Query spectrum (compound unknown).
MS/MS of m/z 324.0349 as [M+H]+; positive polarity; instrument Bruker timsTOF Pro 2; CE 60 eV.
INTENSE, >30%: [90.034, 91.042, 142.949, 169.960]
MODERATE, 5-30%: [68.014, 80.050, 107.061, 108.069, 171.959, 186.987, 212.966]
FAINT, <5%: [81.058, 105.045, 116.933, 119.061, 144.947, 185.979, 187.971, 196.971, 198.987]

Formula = C13H14BrN3O2
Smiles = n1cc(C)cc(Br)c1NC(=O)c1cc(C(C)C)no1
